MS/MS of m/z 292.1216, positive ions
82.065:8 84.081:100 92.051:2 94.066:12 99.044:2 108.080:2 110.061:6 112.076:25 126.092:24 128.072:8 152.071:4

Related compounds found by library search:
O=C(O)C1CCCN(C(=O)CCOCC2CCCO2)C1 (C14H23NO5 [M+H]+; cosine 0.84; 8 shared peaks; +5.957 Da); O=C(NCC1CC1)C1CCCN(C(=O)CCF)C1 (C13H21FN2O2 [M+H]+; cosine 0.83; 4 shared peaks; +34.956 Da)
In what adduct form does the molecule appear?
[M+H]+
Anyone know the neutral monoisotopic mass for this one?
291.1140
What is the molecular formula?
C12H21NO5S
Q: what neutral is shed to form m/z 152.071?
C4H12O3S
Diagnostic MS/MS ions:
84.081 = tetrahydropyridinium (piperidine type)
Ring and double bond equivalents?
3
Substance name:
1-[2-(2-methylpropanesulfonyl)acetyl]piperidine-3-carboxylic acid
Annotation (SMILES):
CC(C)CS(=O)(=O)CC(=O)N1CCCC(C(=O)O)C1
MS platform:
Bruker timsTOF Pro 2
Energy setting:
60 eV
Collision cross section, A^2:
162.2
